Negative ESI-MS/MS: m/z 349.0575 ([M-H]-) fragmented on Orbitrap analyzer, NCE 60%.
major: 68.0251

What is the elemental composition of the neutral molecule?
C15H12F2N4O2S
Annotated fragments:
68.0251 C2H2N3-
Assigned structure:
c1cc(Cn2cncn2)ccc1NS(=O)(=O)c1cc(F)cc(F)c1
Compound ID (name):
3,5-DIFLUORO-N-{4-[(1H-1,2,4-TRIAZOL-1-YL)METHYL]PHENYL}BENZENE-1-SULFONAMIDE
